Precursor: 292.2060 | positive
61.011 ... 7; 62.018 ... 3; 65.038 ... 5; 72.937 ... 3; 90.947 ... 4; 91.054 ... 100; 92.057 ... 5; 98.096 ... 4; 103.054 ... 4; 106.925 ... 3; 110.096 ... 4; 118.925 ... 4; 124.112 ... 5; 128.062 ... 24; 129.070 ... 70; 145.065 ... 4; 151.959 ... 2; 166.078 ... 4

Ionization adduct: [M+H-H2O]+. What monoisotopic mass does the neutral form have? 309.2093. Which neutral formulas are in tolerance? C21H27NO (+0.1 ppm), C11H25F2N7O (+1.4 ppm), C13H31N3O3S (+2.2 ppm), C18H28FNO2 (-3.6 ppm); 6 CHNOPSFCl formulas within 5 ppm. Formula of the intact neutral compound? C21H27NO. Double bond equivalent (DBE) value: 9. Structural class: Benzene and substituted derivatives / Diphenylmethanes. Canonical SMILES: OC(CCCN1CCCCC1)(c1ccccc1)c1ccccc1. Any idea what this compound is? Diphenidol. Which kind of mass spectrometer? Orbitrap ID-X. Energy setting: NCE 60.
